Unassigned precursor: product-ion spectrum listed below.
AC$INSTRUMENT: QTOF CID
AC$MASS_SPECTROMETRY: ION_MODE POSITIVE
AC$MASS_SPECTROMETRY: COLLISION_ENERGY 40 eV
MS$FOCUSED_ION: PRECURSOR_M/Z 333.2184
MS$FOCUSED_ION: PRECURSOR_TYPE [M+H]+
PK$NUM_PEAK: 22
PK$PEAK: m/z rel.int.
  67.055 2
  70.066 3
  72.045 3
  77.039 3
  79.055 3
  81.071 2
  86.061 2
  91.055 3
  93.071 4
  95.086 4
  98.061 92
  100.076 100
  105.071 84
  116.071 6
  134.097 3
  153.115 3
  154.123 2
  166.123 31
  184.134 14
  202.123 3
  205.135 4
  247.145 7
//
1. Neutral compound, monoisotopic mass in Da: 332.2100
2. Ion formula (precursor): C19H29N2O3+
3. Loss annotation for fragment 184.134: C9H11NO
4. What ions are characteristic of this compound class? 100.076 = methylene-morpholinium; 77.039 = phenyl
5. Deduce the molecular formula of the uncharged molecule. C19H28N2O3
6. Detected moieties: amide, alcohol, tertiary amine, benzene ring, morpholine
7. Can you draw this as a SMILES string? Cc1cccc(CNC(=O)CN2CCOCC2C2CCCC2O)c1
